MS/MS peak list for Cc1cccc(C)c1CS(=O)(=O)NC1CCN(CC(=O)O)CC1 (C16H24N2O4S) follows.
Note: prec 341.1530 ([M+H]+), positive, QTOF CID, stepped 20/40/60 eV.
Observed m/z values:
strong (>30%): 119.086 [C9H11+]
medium (5-30%): 91.055 [C7H7+] 277.191 341.153 [C16H25N2O4S+]
weak (<5%): 77.039 [C6H5+] 103.054 [C8H7+] 104.063 [C8H8+] 117.070 [C9H9+]
